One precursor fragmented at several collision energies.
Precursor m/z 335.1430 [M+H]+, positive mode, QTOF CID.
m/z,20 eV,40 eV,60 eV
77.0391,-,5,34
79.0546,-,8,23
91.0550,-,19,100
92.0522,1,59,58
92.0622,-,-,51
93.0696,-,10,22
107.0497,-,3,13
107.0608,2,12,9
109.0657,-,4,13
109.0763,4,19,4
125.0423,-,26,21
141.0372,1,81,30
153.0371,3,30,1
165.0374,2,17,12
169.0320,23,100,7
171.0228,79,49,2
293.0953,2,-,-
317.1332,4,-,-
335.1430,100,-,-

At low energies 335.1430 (C17H23N2O3S+) dominates the spectrum; 91.0550 (C7H7+) does so at high energies.
Identify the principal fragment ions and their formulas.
169.0320 C8H9O2S+, 165.0374 C9H9OS+, 153.0371 C8H9OS+, 141.0372 C7H9OS+, 125.0423 C7H9S+, 109.0763 C6H9N2+, 107.0608 C6H7N2+, 93.0696 C7H9+
Elemental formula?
C17H22N2O3S
Give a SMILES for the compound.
CCCOc1cc(C)c(C)cc1S(=O)(=O)NCc1ccccn1
